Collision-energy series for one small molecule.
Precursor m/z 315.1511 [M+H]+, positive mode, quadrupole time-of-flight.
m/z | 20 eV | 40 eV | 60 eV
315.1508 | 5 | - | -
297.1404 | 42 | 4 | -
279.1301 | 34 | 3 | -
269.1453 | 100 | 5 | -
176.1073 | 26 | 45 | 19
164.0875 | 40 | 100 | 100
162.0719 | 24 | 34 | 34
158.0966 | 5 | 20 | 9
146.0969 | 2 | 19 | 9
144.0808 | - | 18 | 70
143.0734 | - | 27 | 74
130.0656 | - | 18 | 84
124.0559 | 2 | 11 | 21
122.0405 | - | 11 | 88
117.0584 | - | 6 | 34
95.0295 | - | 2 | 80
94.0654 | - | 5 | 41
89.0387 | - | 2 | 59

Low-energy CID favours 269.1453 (C17H18FN2+), whereas high-energy CID favours 164.0875 (C10H11FN+).
{"fragments": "297.1404 C18H18FN2O+, 279.1301 C18H16FN2+, 269.1453 C17H18FN2+, 176.1073 C11H14NO+, 164.0875 C10H11FN+, 162.0719 C10H9FN+, 158.0966 C11H12N+, 146.0969 C10H12N+", "formula": "C18H19FN2O2", "smiles": "O=C1C(Nc2cccc(CO)c2)CCCN1c1cccc(F)c1", "name": "1-(3-fluorophenyl)-3-{[3-(hydroxymethyl)phenyl]amino}piperidin-2-one"}
